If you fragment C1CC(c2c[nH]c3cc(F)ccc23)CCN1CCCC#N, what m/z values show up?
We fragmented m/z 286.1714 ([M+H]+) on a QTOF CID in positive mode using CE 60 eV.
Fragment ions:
# INTENSE (30-100%)
68.0498 [C4H6N+], 82.0654 [C5H8N+], 96.0809 [C6H10N+], 97.0766 [C5H9N2+], 123.0918 [C7H11N2+], 124.0559, 148.0561 [C9H7FN+], 162.0716 [C10H9FN+]
